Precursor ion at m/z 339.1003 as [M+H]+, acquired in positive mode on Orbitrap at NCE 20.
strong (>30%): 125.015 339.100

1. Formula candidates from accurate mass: C18H15ClN4O (-1.2 ppm), C15H24ClFOS2 (-3.2 ppm), C14H21F2O3PS (+3.9 ppm); 47 CHNOPSFCl formulas within 5 ppm
2. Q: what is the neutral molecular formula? C18H15ClN4O
3. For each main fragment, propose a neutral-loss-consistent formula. 125.015 C7H6Cl+
4. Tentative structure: N#Cc1c2n(c3c(=O)n(Cc4ccccc4Cl)cnc13)CCCC2
